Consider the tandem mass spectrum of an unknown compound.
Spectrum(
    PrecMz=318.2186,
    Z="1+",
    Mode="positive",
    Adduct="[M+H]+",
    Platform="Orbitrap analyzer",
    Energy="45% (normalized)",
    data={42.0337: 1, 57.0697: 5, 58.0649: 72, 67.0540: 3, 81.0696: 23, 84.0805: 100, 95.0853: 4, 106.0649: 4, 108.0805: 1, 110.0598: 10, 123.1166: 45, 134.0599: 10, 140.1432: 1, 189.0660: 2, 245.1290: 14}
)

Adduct [M+H]+ -> M = 318.2186 - 1.0073 = 317.2113 Da
Tolerance 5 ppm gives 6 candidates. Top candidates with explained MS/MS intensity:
C15H28FN3O3 -0.5 ppm, 94%
C16H32NO3P -2.1 ppm, 94%
C18H27N3O2 +3.1 ppm, 100%
Chosen: C18H27N3O2. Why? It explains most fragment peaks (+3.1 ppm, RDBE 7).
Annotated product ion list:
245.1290 C14H17N2O2+, loss of C4H11N
123.1166 C9H15+, loss of C9H13N3O2
84.0805 C5H10N+, loss of C13H18N2O2; tetrahydropyridinium (piperidine type)
81.0696 C6H9+, loss of C12H19N3O2
58.0649 C3H8N+, loss of C15H20N2O2
Class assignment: Amino acids, peptides, and analogues
Pretty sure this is Cc1ccc(NC(=O)C(=O)NC2CC(C)(C)NC(C)(C)C2)cc1 - formula checks out as C18H27N3O2.
